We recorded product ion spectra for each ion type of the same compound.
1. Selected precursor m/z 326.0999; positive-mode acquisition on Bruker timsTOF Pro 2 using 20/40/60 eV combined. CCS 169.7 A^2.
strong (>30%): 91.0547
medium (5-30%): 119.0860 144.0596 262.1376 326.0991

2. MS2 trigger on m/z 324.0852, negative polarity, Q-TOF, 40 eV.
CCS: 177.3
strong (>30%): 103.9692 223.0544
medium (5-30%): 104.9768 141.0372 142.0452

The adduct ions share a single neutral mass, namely 325.0926 from 326.0999 as [M+H]+, 325.0925 from 324.0852 as [M-H]-.
FORMULA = C14H19N3O2S2
FRAGMENTS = from the [M+H]+ precursor, 144.0596 C5H10N3S+, 119.0860 C9H11+, 91.0547 C7H7+
SMILES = O=S(=O)(CC(C)c1ccccc1)Nc1nnc(C(C)C)s1
